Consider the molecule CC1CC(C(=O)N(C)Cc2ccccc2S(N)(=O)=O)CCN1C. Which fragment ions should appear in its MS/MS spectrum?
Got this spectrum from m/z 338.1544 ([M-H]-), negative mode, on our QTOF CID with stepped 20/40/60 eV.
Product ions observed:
| m/z | rel. int. |
|---|---|
| 79.983 | 4 |
| 92.050 | 2 |
| 141.001 | 6 |
| 156.011 | 4 |
| 156.015 | 7 |
| 168.012 | 4 |
| 169.135 | 11 |
| 199.055 | 84 |
| 338.156 | 100 |
